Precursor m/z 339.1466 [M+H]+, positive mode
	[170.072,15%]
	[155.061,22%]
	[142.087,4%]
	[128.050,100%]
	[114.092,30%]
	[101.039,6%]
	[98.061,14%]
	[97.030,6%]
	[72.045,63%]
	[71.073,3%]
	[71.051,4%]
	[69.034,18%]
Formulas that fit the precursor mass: C14H26O7S (-1.8 ppm), C18H18N4O3 (+4.2 ppm), C15H22N4O3S (-5.7 ppm), C16H28Cl2O3 (-6.6 ppm), C12H23FN4O4S (-9.1 ppm); 51 CHNOPSFCl formulas within 10 ppm
What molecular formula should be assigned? C18H18N4O3
Exercise: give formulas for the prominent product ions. 170.072 C10H8N3+, 142.087 C7H12NO2+, 128.050 C9H6N+, 114.092 C6H12NO+, 98.061 C5H8NO+, 97.030 C5H5O2+, 72.045 C3H6NO+, 69.034 C4H5O+
Structure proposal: CN(C)C(=O)C1CCC(c2nc(-c3nccc4ccccc34)no2)O1
Which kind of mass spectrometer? Bruker timsTOF Pro 2
Energy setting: 60 eV
CCS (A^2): 172.4
